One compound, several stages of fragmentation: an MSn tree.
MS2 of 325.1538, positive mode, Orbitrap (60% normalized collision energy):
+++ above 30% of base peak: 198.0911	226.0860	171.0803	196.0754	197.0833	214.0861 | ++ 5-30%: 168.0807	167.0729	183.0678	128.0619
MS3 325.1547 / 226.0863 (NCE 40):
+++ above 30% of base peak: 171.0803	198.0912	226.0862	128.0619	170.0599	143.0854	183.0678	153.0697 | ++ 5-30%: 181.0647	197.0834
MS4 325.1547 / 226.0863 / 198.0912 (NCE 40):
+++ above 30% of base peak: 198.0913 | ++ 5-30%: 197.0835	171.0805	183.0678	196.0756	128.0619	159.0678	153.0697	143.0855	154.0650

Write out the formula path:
C19H21N2O3+, minus C5H9NO gives C14H12NO2+, minus CO gives C13H12NO+
- Adduct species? [M+H]+
- What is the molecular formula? C19H20N2O3
- SMILES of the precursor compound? O=C(c1cncc(-c2ccc3c(c2)CCO3)c1)N1CCCC1CO
